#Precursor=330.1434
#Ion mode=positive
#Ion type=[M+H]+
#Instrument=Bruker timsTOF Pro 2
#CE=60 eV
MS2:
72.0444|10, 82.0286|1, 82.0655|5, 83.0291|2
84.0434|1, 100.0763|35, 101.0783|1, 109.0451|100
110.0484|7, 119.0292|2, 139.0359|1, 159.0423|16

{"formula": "C15H18F3N3O2", "groups": "amide; urea; benzene ring; trifluoromethyl", "smiles": "O=C(NC(c1ccccc1)C(F)(F)F)N1CC(C(=O)NCC)C1"}
